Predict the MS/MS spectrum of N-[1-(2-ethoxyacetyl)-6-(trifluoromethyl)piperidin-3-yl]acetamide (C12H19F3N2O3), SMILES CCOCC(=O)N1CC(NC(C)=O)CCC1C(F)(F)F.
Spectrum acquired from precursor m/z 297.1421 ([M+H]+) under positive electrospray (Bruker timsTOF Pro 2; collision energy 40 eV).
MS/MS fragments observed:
[164.0687,1.00] = C7H9F3N+,[152.0683,0.55] = C6H9F3N+,[112.0371,0.10] = C3H5F3N+,[144.0627,0.10],[115.0356,0.07] = C6H5F2+
[166.0844,0.07] = C7H11F3N+,[182.0790,0.06] = C7H11F3NO+,[181.0954,0.06] = C7H12F3N2+,[150.0531,0.06] = C6H7F3N+,[135.0415,0.05] = C6H6F3+
Collision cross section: 160.6
